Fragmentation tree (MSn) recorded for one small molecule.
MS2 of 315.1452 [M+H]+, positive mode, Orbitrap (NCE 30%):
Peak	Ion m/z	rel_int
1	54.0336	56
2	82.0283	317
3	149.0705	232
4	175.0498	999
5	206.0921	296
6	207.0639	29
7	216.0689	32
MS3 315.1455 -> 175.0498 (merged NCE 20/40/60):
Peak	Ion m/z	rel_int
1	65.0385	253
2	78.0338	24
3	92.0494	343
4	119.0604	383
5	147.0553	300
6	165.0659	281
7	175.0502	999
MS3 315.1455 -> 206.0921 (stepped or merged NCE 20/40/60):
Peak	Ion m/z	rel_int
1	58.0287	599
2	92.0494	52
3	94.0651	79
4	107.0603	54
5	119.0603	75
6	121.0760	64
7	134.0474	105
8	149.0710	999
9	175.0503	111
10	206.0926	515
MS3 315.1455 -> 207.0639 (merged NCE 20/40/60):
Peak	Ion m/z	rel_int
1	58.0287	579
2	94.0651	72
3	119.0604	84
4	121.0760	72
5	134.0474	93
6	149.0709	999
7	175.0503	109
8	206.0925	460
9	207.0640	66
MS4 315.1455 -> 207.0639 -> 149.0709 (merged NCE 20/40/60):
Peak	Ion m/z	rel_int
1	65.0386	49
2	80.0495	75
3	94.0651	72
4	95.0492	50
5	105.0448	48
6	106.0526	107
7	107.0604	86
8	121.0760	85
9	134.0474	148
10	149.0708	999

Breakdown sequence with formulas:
C16H19N4O3+ -(C7H12N2O)-> C9H7N2O2+
C16H19N4O3+ -(C6H7NO)-> C10H12N3O2+
formula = C16H18N4O3
smiles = CCc1nocc1CN(C)C(=O)c1ccc2[nH]c(=O)n(C)c2c1
